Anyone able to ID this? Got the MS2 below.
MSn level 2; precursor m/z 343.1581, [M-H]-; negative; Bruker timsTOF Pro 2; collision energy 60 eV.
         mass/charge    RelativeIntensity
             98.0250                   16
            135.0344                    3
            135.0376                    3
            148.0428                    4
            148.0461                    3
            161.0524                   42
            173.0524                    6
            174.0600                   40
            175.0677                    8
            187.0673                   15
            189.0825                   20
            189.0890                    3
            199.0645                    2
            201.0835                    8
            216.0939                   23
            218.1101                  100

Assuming [M-H]-, what neutral mass results? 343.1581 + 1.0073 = 344.1654 Da.
Of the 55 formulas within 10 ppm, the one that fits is C18H21FN4O2 (+1.5 ppm, RDBE 10).
Peak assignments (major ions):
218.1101 C12H13FN3-, loss of C6H7NO2
216.0939 C12H11FN3-, loss of C6H9NO2
189.0825 C11H10FN2-, loss of C7H10N2O2
174.0600 C10H7FN2-, loss of C8H13N2O2
161.0524 C9H6FN2-, loss of C9H14N2O2
Spectrum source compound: CN1CC(C(=O)N2CCC(c3nc4c(F)cccc4[nH]3)CC2)CC1=O, C18H21FN4O2.
